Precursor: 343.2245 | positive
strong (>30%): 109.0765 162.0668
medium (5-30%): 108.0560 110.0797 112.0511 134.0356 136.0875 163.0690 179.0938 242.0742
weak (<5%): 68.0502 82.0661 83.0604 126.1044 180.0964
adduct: [M+H]+
formula: C18H26N6O
fragments: 162.0668 C8H8N3O+; 136.0875 C7H10N3+; 109.0765 C6H9N2+
name: 3-[1-(1-tert-butyl-3-methyl-1H-pyrazol-4-yl)ethyl]-1-(2-cyclopropylpyrimidin-5-yl)urea
smiles: Cc1nn(C(C)(C)C)cc1C(C)NC(=O)Nc1cnc(C2CC2)nc1
instrument: Bruker timsTOF Pro 2
collision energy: 40 eV
ccs: 191.1
